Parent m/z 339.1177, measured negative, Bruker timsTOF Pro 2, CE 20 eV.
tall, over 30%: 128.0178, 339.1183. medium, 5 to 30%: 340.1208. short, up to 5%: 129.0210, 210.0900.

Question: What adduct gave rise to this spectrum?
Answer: [M-H]-
Question: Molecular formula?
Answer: C19H20N2O2S
Question: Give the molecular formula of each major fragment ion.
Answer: 128.0178 C5H6NOS-
Question: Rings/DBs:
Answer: 11
Question: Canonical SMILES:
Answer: Cc1ccc2ccccc2c1NC(=O)CCn1c(C)c(C)sc1=O
